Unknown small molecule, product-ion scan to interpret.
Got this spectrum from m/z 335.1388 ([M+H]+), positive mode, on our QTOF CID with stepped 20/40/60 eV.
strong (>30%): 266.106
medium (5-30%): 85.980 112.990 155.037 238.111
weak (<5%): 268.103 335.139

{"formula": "C15H19ClN6O", "groups": "amide; pyrrolidine; pyrimidine; aryl chloride", "smiles": "CC(C)c1ncc(Cl)c(C(=O)N2CCCC2Cn2ccnn2)n1"}
